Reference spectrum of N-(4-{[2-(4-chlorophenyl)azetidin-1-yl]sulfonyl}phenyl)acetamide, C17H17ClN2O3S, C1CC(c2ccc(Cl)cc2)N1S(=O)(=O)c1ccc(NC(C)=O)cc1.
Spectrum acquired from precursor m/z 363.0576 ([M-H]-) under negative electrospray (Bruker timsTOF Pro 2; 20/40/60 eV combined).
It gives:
77.966 : 2, 91.043 : 5, 118.030 : 18, 133.054 : 100, 134.025 : 11, 149.049 : 28, 161.072 : 4, 197.016 : 22, 225.035 : 49, 363.059 : 79
